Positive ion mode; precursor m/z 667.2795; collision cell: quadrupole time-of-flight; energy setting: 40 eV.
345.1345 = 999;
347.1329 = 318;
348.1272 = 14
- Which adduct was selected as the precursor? [2M+Na]+
- MONOISOTOPIC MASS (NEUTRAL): 322.1448
- Formula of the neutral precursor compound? C17H23ClN2O2
